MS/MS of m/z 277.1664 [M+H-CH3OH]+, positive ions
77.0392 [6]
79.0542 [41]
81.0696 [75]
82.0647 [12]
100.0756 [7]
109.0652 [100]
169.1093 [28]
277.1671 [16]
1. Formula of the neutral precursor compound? C15H24N4O3
2. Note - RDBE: 6
3. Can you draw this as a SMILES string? COC1(C(=O)N2CCC(O)(Cn3ccnn3)C2)CCCCC1
4. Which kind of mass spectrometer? Bruker timsTOF Pro 2
5. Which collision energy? stepped 20/40/60 eV
6. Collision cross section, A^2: 162.9
